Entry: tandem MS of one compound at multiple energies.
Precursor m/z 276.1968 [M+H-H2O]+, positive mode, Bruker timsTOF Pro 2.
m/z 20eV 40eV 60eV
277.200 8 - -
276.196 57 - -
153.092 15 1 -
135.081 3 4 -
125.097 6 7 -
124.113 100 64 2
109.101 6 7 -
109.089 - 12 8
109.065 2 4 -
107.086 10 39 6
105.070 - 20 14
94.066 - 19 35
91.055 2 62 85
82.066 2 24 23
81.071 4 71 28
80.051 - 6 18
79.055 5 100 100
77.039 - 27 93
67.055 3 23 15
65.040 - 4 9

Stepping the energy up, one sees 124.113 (C8H14N+) lose its lead to 79.055 (C6H7+).
Identify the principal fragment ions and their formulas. 153.092 C9H13O2+; 124.113 C8H14N+; 109.089 C7H11N+; 107.086 C8H11+; 105.070 C8H9+; 94.066 C6H8N+; 91.055 C7H7+; 82.066 C5H8N+. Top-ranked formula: C17H27NO3. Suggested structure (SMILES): O=C(NCC(O)(C1CC1)C1CC1)C1CCOC2(CCC2)C1. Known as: N-(2,2-dicyclopropyl-2-hydroxyethyl)-5-oxaspiro[3.5]nonane-8-carboxamide.
